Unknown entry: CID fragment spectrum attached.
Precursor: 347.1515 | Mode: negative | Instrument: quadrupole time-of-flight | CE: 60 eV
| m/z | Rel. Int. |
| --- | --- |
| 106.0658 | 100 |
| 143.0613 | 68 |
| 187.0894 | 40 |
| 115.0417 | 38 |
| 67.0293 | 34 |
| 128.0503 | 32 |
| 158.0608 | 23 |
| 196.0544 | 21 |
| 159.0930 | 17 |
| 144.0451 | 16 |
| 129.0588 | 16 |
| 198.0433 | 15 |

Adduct [M-H]- -> M = 347.1515 + 1.0073 = 348.1588 Da
The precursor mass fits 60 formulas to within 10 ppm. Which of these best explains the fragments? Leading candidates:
C20H20N4O2 +0.4 ppm, 100%
C13H20N10S -1.5 ppm, 100%
C10H18F2N10O2 +1.6 ppm, 100%
C17H21FN4O3 -2.9 ppm, 100%
C15H20F4N4O +4.2 ppm, 100%
Explained-intensity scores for C20H20N4O2 and C13H20N10S are indistinguishable; the molecular formula is C20H20N4O2 (+0.4 ppm, RDBE 13).
Formulas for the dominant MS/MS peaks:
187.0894 C11H11N2O-, loss of C9H8N2O
159.0930 C10H11N2-, loss of C10H8N2O2
158.0608 C10H8NO-, loss of C10H11N3O
144.0451 C9H6NO-, loss of C11H13N3O
143.0613 C9H7N2-, loss of C11H12N2O2
128.0503 C9H6N-, loss of C11H13N3O2
115.0417 C8H5N-, loss of C12H14N3O2
106.0658 C7H8N-, loss of C13H11N3O2
67.0293 C3H3N2-, loss of C17H16N2O2
Observed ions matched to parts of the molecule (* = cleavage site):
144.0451 *CN(C)C(=O)c1cccc(*)c1
143.0613 *c1cccc(-n2cccn2)c1
106.0658 *Nc1ccc(C)cc1
67.0293 *n1cccn1
Final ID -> Cc1ccc(NC(=O)CN(C)C(=O)c2cccc(-n3cccn3)c2)cc1 | C20H20N4O2
